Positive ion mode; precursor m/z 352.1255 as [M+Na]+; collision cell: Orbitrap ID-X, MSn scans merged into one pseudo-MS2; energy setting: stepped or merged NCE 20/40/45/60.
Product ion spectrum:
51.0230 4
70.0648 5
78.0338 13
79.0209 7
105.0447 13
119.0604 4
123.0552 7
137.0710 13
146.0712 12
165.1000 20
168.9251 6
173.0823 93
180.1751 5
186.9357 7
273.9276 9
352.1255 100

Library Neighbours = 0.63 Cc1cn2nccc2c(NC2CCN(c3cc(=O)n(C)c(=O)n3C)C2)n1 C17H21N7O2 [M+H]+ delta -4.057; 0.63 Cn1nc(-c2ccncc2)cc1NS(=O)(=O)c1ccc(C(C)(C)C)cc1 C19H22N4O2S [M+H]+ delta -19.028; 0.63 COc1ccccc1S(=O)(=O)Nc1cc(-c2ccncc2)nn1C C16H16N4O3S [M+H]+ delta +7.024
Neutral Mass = 329.1351
Candidate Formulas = C11H20N7O3P (-0.7 ppm), C15H18F3N3O2 (+3.5 ppm), C17H19N3O4 (-3.9 ppm), C13H15N9O2 (+4.3 ppm), C20H21ClFN (+4.9 ppm); 24 CHNOPSFCl formulas within 5 ppm
Formula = C15H18F3N3O2
Fragments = 165.1000 C7H14N2NaO+; 137.0710 C7H9N2O+; 123.0552 C6H7N2O+; 119.0604 C7H7N2+; 105.0447 C6H5N2+; 78.0338 C5H4N+; 70.0648 C4H8N+; 51.0230 C4H3+
Groups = amide; pyridine; pyrrolidine; trifluoromethyl
Smiles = CN(C)C(=O)C1CCCN1C(=O)Cc1cccc(C(F)(F)F)n1
